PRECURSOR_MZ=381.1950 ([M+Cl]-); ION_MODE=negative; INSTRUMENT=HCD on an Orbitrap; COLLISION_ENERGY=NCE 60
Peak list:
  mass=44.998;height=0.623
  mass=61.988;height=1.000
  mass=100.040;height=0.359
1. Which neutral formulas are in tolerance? C20H30N2O3 (-0.1 ppm), C15H31ClN6O (+2.3 ppm), C14H31N6O2P (+2.9 ppm), C15H30F4N2O2 (+3.6 ppm), C20H33ClF2 (+4.9 ppm); 11 CHNOPSFCl formulas within 5 ppm
2. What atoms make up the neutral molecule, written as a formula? C20H30N2O3
3. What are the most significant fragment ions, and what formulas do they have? 100.040 C4H6NO2-
4. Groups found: urea; benzene ring; morpholine
5. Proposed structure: CC1CN(C(=O)NCC2(c3ccccc3)CCOCC2)CC(C)(C)O1
